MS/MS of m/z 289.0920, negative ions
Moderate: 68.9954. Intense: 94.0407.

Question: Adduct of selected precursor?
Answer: [M-H]-
Question: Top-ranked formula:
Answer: C11H13F3N4O2
Question: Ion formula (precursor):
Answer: C11H12F3N4O2-
Question: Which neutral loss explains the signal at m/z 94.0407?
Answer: C7H8F3NO2
Question: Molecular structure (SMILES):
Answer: O=C(Nc1ccncn1)N1CCC(O)(C(F)(F)F)CC1
Question: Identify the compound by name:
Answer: 4-hydroxy-N-(pyrimidin-4-yl)-4-(trifluoromethyl)piperidine-1-carboxamide
Question: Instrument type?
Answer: Bruker timsTOF Pro 2
Question: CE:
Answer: 60 eV
Question: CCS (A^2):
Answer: 180.2
